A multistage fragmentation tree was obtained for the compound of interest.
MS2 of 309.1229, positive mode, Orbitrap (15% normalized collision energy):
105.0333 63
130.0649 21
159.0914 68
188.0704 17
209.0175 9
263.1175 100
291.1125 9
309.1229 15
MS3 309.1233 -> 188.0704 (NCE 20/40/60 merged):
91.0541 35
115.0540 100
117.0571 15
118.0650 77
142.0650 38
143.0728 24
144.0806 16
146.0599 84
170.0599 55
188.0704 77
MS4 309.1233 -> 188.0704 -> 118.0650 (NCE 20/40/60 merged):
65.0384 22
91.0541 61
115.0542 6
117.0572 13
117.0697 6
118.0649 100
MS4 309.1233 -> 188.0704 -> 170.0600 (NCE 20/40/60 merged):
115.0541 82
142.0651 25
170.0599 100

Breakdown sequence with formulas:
C18H17N2O3+ -(C7H7NO)-> C11H10NO2+ -(C3H2O2)-> C8H8N+
C18H17N2O3+ -(C7H7NO)-> C11H10NO2+ -(H2O)-> C11H8NO+
ADDUCT	[M+H]+
FORMULA	C18H16N2O3
CLASS	Benzenoids > Benzene and substituted derivatives
SMILES	c1cccc2c(CC(NC(=O)c3ccccc3)C(=O)O)c[nH]c12
NAME	N-benzoyltryptophan
